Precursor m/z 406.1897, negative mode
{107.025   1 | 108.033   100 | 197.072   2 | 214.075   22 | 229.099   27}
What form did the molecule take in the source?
[M-H]-
What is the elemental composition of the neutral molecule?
C22H25N5O3
Write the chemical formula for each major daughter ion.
229.099 C13H13N2O2-
Which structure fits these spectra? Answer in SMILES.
COc1cc(C)ccc1Oc1ccc(NC(=O)NCc2cccnc2N(C)C)cn1
Instrument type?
Bruker timsTOF Pro 2
Which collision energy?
40 eV
Collision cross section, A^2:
216.9
